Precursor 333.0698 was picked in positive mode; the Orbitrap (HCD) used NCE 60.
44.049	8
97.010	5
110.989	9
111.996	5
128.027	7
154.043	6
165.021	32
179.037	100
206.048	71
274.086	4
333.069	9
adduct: [M+H]+
neutral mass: 332.0631
formula: C16H13FN2O3S
fragments: 110.989 C5H3OS+, 97.010 C5H5S+
smiles: Cc1ccc(-c2noc(CS(=O)(=O)c3ccc(F)cc3)n2)cc1
